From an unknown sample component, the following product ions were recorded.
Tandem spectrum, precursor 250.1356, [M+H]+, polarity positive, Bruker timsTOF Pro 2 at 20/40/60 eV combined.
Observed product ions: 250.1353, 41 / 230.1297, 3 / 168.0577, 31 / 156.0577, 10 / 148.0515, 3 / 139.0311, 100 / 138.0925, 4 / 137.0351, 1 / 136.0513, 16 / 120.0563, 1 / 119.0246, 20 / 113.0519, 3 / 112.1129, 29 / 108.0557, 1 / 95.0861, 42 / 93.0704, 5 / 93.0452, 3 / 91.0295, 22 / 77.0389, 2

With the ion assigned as [M+H]+, the free molecule has mass 250.1356 - 1.0073 = 249.1283.
Candidates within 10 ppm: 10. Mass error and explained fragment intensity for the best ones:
C15H20ClN -0.4 ppm, 73%
C13H16FN3O +2.3 ppm, 100%
C13H19N3S -6.6 ppm, 35%
C16H15N3 +6.9 ppm, 49%
Peak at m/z 119.0246: consistent with C6H3N2O+ from C13H16FN3O, impossible for C15H20ClN.
C13H16FN3O is favoured by the fragmentation data (+2.3 ppm; RDBE 7).
Fragment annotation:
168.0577 C7H7FN3O+, loss of C6H10
156.0577 C6H7FN3O+, loss of C7H10
139.0311 C6H4FN2O+, loss of C7H13N
136.0513 C6H6N3O+, loss of C7H11F
119.0246 C6H3N2O+, loss of C7H14FN
112.1129 C7H14N+, loss of C6H3FN2O
95.0861 C7H11+, loss of C6H6FN3O
93.0704 C7H9+, loss of C6H8FN3O
91.0295 C5H3N2+, loss of C8H14FNO
Interpreted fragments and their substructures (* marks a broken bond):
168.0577 *CN(*)C(=O)Nc1cccnc1F
156.0577 *N(*)C(=O)Nc1cccnc1F
139.0311 *C(=O)Nc1cccnc1F
119.0246 *C(=O)Nc1cccnc1*
The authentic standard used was rac-(1R,6R)-N-(2-fluoropyridin-3-yl)-7-azabicyclo[4.2.0]octane-7-carboxamide, C13H16FN3O, SMILES C12CCCCC1CN2C(=O)Nc1cccnc1F.
